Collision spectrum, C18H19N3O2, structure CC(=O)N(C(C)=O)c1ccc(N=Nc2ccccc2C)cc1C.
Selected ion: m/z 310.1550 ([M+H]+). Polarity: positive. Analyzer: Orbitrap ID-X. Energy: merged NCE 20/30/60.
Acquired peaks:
| m/z | rel. int. |
|---|---|
| 79.0539 | 26 |
| 91.0539 | 52 |
| 95.0488 | 11 |
| 106.0649 | 20 |
| 109.0647 | 10 |
| 120.0806 | 9 |
| 121.0758 | 35 |
| 148.0757 | 21 |
| 175.0867 | 9 |
| 209.1075 | 13 |
| 268.1443 | 100 |
| 310.1549 | 12 |
